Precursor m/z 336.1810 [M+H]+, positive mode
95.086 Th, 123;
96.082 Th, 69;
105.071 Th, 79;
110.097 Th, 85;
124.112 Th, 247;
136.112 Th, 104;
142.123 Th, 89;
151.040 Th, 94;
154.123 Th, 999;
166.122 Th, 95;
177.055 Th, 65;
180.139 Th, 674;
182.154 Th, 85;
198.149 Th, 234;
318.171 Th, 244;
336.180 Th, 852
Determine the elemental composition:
C18H25NO5
Annotate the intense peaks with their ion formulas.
318.171 C18H24NO4+; 198.149 C11H20NO2+; 180.139 C11H18NO+; 166.122 C10H16NO+; 154.123 C9H16NO+; 136.112 C9H14N+; 124.112 C8H14N+; 95.086 C7H11+
Top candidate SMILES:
CC1(C)CN(CC(O)COc2ccc(C(=O)O)cc2)C2COCC21
Which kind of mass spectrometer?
Bruker timsTOF Pro 2
CE:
40 eV
CCS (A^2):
182.3
